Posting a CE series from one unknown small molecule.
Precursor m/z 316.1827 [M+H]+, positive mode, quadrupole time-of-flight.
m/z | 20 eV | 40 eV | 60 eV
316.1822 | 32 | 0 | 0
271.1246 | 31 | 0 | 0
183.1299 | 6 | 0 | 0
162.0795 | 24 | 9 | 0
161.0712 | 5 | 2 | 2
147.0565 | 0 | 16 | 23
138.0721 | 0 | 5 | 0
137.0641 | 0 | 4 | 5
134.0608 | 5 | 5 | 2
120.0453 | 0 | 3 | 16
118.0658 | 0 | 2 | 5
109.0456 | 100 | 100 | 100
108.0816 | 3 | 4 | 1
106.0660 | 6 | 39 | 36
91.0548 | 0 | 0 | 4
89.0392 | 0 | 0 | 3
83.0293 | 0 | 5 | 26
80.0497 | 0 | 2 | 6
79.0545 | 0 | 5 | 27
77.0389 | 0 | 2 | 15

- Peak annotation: 271.1246 C16H16FN2O+; 162.0795 C9H10N2O+; 147.0565 C8H7N2O+; 120.0453 C7H6NO+; 109.0456 C7H6F+; 77.0389 C6H5+
- Give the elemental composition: C18H22FN3O
- Putative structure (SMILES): CN(C)Cc1ccc(CNC(=O)c2[nH]ccc2C2CC2)cc1F
- Name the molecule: 3-cyclopropyl-N-({4-[(dimethylamino)methyl]-3-fluorophenyl}methyl)-1H-pyrrole-2-carboxamide
